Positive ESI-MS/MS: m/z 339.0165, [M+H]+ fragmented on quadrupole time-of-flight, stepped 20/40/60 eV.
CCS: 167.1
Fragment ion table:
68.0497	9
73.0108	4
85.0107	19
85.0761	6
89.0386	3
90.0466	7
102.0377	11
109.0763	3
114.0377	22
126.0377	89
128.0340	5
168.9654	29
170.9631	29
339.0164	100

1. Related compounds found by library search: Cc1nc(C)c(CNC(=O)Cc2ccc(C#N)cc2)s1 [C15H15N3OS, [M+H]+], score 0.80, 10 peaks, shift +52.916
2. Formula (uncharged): C14H15BrN2OS
3. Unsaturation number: 8
4. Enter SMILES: Cc1nc(C)c(CNC(=O)Cc2ccccc2Br)s1
